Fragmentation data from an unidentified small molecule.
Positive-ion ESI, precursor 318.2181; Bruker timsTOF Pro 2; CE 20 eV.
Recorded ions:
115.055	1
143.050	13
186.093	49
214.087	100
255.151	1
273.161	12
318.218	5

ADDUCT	[M+H]+
NEUTRAL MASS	317.2103
PRECURSOR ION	C18H28N3O2+
FRAGMENTS	273.161 C16H21N2O2+; 214.087 C13H12NO2+; 186.093 C12H12NO+; 143.050 C10H7O+
NEUTRAL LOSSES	C2H7N (dimethylamine or ethylamine) to 273.161
FORMULA	C18H27N3O2
RDBE	7
GROUPS	amide; tertiary amine; benzene ring
SMILES	CCCNC(=O)C(C)NC(=O)C1(N(C)C)CCc2ccccc21
